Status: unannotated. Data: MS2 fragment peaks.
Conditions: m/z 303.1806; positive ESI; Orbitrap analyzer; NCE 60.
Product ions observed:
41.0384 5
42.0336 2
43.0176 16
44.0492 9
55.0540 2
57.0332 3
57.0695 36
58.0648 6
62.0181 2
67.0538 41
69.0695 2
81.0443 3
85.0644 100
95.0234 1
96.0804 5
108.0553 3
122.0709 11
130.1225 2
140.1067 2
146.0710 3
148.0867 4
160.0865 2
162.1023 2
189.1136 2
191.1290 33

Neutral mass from [M+H]+: 303.1806 - 1.0073 = 302.1733 Da.
5 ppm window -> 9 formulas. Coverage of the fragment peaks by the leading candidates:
C11H22F4N4O +1.2 ppm, 62%
C15H26O6 +1.3 ppm, 69%
C16H30OS2 -1.6 ppm, 70%
C9H19FN10O +2.0 ppm, 86%
C16H22N4O2 -3.2 ppm, 99%
Given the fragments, C16H22N4O2 is the most plausible formula (-3.2 ppm; RDBE 8).
Main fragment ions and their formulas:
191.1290 C10H15N4+, loss of C6H8O2
122.0709 C6H8N3+, loss of C10H15NO2
85.0644 C5H9O+, loss of C11H14N4O
67.0538 C5H7+, loss of C11H16N4O2
58.0648 C3H8N+, loss of C13H15N3O2
57.0695 C4H9+, loss of C12H14N4O2; butyl cation
44.0492 C2H6N+, loss of C14H17N3O2
43.0176 C2H3O+, loss of C14H20N4O
41.0384 C3H5+, loss of C13H18N4O2
Fragmentation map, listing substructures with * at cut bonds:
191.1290 *N1CC2CN(c3ncccn3)CC2C1
122.0709 *CN(C*)c1ncccn1
85.0644 *C1CCCCO1
57.0695 *CCCC*
The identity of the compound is c1(N2CC3CN(C(=O)C4CCCCO4)CC3C2)ncccn1, formula C16H22N4O2.
Stereo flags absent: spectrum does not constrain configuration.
